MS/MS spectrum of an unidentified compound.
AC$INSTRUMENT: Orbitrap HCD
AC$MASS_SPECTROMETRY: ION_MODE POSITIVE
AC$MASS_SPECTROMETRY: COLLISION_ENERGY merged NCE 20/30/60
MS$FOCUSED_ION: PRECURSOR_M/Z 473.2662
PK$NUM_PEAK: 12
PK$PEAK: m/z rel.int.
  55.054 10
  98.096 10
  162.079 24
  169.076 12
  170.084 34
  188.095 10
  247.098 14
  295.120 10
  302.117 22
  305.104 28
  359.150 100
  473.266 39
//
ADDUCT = [M+H]+
PRECURSOR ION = C27H33N6O2+
FRAGMENTS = 359.150 C21H19N4O2+; 305.104 C17H13N4O2+; 170.084 C11H10N2+
FORMULA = C27H32N6O2
GROUPS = amide, methoxy, primary amine, benzene ring, pyridine, piperidine, imidazole
SMILES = COc1cc(C(=O)N2CC(N)CCC2C)cc2nc(-c3cc4cccnc4n3CC3CC3)n(C)c12
